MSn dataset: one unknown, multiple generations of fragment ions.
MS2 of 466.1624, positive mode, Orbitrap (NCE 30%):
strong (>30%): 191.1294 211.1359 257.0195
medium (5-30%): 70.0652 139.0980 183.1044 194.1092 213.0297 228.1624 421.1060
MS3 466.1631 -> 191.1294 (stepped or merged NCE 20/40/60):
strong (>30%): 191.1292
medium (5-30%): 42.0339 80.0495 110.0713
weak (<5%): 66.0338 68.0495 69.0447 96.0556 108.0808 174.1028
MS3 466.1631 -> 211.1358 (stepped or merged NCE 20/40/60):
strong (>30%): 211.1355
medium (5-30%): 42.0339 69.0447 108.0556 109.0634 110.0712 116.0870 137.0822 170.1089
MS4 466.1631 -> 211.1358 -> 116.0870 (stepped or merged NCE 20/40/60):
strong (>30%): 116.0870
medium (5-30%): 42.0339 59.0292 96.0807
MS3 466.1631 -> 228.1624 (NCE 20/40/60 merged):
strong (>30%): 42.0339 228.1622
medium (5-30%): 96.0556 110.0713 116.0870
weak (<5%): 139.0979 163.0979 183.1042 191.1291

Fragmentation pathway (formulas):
C20H23F3N7OS+ -(C10H8F3N3OS)-> C10H15N4+
C20H23F3N7OS+ -(C10H7F2N3OS)-> C10H16FN4+ -(C4H5N3)-> C6H11FN+
C20H23F3N7OS+ -(C10H4F2N2OS)-> C10H19FN5+
{"adduct": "[M+H]+", "formula": "C20H22F3N7OS", "smiles": "Cn1ncc(NC(=O)c2nc(-c3c(F)cccc3F)sc2N)c1N1CCC(N)C(F)CC1"}
